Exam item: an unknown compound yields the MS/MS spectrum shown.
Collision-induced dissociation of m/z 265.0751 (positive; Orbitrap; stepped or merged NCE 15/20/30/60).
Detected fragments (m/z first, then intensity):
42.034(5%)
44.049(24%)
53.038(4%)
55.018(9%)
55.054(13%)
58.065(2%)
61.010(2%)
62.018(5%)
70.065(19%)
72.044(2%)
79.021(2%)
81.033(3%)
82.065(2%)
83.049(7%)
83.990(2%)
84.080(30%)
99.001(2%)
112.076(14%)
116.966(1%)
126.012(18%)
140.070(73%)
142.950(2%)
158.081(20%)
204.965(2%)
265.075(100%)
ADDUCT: [M+H]+
FORMULA: C11H12N4O2S
SMILES: CN1CCCC(c2nc(-c3ccsn3)no2)C1=O
